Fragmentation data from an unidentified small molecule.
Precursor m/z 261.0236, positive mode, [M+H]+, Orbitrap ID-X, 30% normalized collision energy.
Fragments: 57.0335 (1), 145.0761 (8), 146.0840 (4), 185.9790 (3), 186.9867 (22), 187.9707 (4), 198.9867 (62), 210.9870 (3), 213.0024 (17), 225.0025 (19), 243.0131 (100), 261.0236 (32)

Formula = C9H13BrN2O2
Smiles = OCC(CO)Nc1ccc(Br)c(C)n1
Name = 2-[(5-bromo-6-methylpyridin-2-yl)amino]propane-1,3-diol
